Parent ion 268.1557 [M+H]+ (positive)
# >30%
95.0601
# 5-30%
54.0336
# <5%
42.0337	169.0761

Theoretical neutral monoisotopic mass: 267.1484
Molecular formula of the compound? C15H17N5
Key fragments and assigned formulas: 95.0601 C5H7N2+
Detected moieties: aniline nitrogen; benzene ring; imidazole; pyrazole
Tentative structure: n1(C)ccnc1CNc1ccccc1-n1nccc1C
Instrument: Orbitrap ID-X
Which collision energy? NCE 60
